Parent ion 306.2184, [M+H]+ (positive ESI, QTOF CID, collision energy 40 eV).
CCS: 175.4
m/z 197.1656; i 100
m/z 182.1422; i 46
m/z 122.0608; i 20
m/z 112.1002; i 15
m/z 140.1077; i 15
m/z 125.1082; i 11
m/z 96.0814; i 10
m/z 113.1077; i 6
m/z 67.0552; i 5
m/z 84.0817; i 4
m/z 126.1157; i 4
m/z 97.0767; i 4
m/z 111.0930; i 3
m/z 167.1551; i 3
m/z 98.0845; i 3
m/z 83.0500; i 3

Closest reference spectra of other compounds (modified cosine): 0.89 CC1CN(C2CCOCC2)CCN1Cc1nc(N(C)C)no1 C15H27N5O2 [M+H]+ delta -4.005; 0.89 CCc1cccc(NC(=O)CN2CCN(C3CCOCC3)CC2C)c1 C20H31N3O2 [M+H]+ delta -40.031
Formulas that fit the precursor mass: C14H28FN3O3 (-1.1 ppm), C17H27N3O2 (+2.6 ppm), C15H32NO3P (-2.8 ppm), C16H32ClNO2 (-3.4 ppm); 9 CHNOPSFCl formulas within 10 ppm
Neutral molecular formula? C17H27N3O2
Does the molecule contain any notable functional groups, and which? tertiary amine, piperazine
Can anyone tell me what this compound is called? (2R)-1-[(5-cyclopropyl-1,3-oxazol-2-yl)methyl]-2-methyl-4-(oxan-4-yl)piperazine
What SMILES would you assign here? CC1CN(C2CCOCC2)CCN1Cc1ncc(C2CC2)o1
